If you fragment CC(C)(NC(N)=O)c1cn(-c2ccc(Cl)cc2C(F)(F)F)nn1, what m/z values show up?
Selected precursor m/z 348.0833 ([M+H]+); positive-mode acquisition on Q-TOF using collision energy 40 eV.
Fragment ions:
mass=178.988;height=0.231
mass=185.064;height=0.075
mass=185.992;height=0.084
mass=205.071;height=0.710
mass=205.999;height=1.000
mass=220.033;height=0.162
mass=225.077;height=0.154
mass=240.039;height=0.236
CCS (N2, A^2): 172.9
